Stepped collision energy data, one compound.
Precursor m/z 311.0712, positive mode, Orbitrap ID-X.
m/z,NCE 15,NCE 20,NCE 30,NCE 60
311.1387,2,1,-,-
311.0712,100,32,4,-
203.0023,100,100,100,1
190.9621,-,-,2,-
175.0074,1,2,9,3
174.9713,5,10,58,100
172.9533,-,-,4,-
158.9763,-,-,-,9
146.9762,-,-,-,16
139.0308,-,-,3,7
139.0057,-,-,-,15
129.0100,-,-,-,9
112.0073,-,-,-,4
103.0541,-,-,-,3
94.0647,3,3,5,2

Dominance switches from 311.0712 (C15H17Cl2N2O+) to 174.9713 (C7H5Cl2O+) across the collision energy range.
Which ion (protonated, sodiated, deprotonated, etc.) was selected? [M+H]+
Molecular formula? C15H16Cl2N2O
Proposed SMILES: CCOc1c(Cl)cc(Cl)cc1CNCc1cccnc1
